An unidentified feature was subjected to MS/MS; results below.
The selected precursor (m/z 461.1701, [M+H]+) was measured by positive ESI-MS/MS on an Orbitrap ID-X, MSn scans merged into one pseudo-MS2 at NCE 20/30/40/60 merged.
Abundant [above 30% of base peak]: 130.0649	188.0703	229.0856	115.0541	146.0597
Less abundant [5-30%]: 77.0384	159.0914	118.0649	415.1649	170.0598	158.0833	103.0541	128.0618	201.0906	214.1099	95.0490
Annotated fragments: 229.0856 C14H13O3+; 188.0703 C11H10NO2+; 130.0649 C9H8N+; 115.0541 C9H7+; 77.0384 C6H5+
m/z 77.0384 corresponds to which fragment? C6H5+
Determine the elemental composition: C26H24N2O6
Q: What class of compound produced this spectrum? Organic acids and derivatives > Carboxylic acids and derivatives
Functional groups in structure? carboxylic acid; amide; benzene ring; indole
Which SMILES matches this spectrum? CC(Oc1ccc2c3c(c(=O)oc2c1)CCC3)C(=O)NC(Cc1c[nH]c2ccccc12)C(=O)O
Common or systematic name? EiM07-17155
